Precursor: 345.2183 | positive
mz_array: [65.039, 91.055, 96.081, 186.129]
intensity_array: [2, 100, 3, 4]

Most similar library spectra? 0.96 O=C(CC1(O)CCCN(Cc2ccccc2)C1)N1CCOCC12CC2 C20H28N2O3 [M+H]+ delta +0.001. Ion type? [M+H]+. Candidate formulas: C20H28N2O3 (+3.0 ppm), C17H32ClF3O (+4.8 ppm), C13H25FN8O2 (+7.5 ppm), C25H28O (-8.7 ppm); 26 CHNOPSFCl formulas within 10 ppm. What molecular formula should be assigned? C20H28N2O3. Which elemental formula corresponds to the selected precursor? C20H29N2O3+. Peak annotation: 186.129 C13H16N+; 96.081 C6H10N+; 91.055 C7H7+. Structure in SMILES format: O=C(CC1(O)CCCN(Cc2ccccc2)C1)N1CC2(CCOC2)C1. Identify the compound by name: 2-(1-benzyl-3-hydroxypiperidin-3-yl)-1-{6-oxa-2-azaspiro[3.4]octan-2-yl}ethan-1-one. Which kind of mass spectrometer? Bruker timsTOF Pro 2. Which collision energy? 60 eV. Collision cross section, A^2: 186.8.
